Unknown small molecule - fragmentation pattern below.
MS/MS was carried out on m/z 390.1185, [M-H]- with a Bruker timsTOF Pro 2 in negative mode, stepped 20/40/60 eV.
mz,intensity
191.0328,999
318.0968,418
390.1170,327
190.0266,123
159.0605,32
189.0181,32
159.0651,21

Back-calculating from [M-H]-, 390.1185 + 1.0073 yields a neutral mass of 391.1258 Da.
Taking C20H22FNO4S from the 123 candidates at 10 ppm (+1.1 ppm error, RDBE 10).
Product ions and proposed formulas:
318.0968 C17H17FNO2S-, loss of C3H4O2
191.0328 C11H8FS-, loss of C9H13NO4
189.0181 C11H6FS-, loss of C9H15NO4
Fragmentation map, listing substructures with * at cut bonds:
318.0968 *N(C(=O)c1cc(-c2ccc(F)cc2)c(C)s1)C1CCOCC1
191.0328 *c1cc(-c2ccc(F)cc2)c(C)s1
189.0181 *c1cc(-c2ccc(F)cc2)c(C)s1
It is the C20H22FNO4S compound drawn as c1cc(-c2cc(C(=O)N(CCC(=O)O)C3CCOCC3)sc2C)ccc1F.
